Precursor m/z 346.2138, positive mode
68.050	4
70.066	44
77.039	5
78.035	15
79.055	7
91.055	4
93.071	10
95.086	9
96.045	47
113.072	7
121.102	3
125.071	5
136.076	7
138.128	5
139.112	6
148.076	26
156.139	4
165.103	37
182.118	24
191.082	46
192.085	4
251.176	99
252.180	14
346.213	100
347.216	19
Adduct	[M+H]+
Formula	C19H27N3O3
Fragments	251.176 C14H23N2O2+; 191.082 C10H11N2O2+; 165.103 C9H13N2O+; 96.045 C5H6NO+; 70.066 C4H8N+
Smiles	O=C(NCC1CCOC2(CCC2)C1)N1CCC(Oc2ccccn2)C1
Instrument	Bruker timsTOF Pro 2
Collision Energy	20/40/60 eV combined
